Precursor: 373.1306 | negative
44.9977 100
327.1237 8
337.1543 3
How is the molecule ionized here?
[M+HCOO]-
Neutral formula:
C20H16N4O
Name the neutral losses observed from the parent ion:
CH2O2 (formic acid from the adduct) to 327.1237
Suggested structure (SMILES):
c1cc(-c2cnc3cnc(-c4ccccc4)cn23)ccc1C(=O)NC
Any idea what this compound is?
AZ32
MS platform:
Orbitrap ID-X
Energy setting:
stepped or merged NCE 15/20/60
